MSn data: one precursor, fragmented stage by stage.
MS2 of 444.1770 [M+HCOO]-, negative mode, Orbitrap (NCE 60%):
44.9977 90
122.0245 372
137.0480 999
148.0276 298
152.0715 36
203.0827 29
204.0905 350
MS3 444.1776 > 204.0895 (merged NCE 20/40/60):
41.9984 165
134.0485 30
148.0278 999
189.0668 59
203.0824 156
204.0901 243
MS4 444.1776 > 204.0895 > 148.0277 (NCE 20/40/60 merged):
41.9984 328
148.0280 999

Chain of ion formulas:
C22H26N3O7- -(C11H14NO5)-> C11H12N2O2- -(C4H8)-> C7H4N2O2-
Q: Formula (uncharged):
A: C21H25N3O5
Q: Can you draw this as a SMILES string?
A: COc1cccc(NC(=O)Nc2ccc3c(c2)N(C)C(=O)C(C)(C)CO3)c1OC
